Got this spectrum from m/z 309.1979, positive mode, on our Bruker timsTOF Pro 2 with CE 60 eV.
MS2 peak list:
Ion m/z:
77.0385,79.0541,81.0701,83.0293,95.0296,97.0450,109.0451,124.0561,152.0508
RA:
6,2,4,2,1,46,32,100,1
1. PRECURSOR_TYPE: [M+H]+
2. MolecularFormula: C17H25FN2O2
3. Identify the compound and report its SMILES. CC(C)(C)C1OCCC1CNC(C(N)=O)c1ccc(F)cc1
